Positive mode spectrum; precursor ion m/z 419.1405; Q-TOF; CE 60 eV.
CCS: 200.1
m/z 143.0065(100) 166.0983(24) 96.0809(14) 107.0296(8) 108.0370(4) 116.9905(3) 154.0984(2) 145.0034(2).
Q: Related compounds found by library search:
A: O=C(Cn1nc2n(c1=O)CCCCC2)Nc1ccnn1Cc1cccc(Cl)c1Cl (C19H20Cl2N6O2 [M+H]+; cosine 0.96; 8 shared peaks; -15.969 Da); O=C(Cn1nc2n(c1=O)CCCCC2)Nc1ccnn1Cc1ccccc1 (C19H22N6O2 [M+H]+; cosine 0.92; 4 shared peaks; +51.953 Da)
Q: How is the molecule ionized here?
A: [M+H]+
Q: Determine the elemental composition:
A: C19H20ClFN6O2
Q: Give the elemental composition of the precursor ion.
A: C19H21ClFN6O2+
Q: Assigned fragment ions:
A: 143.0065 C7H5ClF+; 108.0370 C7H5F+; 107.0296 C7H4F+
Q: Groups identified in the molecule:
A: amide, benzene ring, pyrazole, aryl fluoride, aryl chloride
Q: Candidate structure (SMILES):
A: O=C(Cn1nc2n(c1=O)CCCCC2)Nc1ccnn1Cc1ccc(Cl)c(F)c1
